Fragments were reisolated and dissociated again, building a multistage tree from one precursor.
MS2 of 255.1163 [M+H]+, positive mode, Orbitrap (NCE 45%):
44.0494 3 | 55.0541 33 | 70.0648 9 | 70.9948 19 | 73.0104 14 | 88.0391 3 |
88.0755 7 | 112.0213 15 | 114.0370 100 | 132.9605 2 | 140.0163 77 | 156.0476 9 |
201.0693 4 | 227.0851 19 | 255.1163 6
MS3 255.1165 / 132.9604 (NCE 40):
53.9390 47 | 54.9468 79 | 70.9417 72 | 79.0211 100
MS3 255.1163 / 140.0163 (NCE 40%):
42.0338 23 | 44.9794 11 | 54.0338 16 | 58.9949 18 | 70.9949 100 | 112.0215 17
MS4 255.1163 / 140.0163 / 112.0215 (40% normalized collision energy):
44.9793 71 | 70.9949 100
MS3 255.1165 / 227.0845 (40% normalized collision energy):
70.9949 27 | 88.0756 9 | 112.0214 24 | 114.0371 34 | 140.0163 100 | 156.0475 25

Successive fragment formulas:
C12H19N2O2S+, minus C6H13NO gives C6H6NOS+, minus CO gives C5H6NS+
C12H19N2O2S+, minus C2H4 gives C10H15N2O2S+
Formula: C12H18N2O2S
Smiles: Cc1nc(C)c(C(=O)N(CCO)C2CCC2)s1
